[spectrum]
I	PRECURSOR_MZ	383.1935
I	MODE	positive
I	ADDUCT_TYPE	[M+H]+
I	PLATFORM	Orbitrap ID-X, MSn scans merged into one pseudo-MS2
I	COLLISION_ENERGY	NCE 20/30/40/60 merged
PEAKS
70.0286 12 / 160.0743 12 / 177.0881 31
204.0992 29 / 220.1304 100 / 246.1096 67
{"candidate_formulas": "C18H22N8O2 (-0.9 ppm), C13H25F3N8S (-3.3 ppm), C22H29ClF2O (-3.3 ppm); 38 CHNOPSFCl formulas within 5 ppm", "formula": "C18H22N8O2", "precursor_ion": "C18H23N8O2+", "fragments": "246.1096 C10H12N7O+, 220.1304 C9H14N7+, 204.0992 C8H10N7+, 177.0881 C7H9N6+, 70.0286 C3H4NO+", "smiles": "CCOc1ccc(NC(=O)N2CCN(c3ncnc4c3nnn4C)CC2)cc1"}
